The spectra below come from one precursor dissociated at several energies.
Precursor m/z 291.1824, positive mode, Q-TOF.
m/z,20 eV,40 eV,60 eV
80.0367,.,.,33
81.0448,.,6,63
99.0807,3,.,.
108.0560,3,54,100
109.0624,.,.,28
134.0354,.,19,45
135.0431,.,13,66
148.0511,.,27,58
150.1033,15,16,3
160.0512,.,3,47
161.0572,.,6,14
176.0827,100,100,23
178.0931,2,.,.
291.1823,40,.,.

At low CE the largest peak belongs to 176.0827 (C9H10N3O+); by high CE, 108.0560 (C5H6N3+) is largest.
Question: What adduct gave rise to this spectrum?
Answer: [M+H]+
Question: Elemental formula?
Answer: C15H22N4O2
Question: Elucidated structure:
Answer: CCOC1CC(NC(=O)Nc2cnc(CC3CC3)nc2)C1
Question: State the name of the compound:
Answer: 1-[2-(cyclopropylmethyl)pyrimidin-5-yl]-3-[(1r,3r)-3-ethoxycyclobutyl]urea
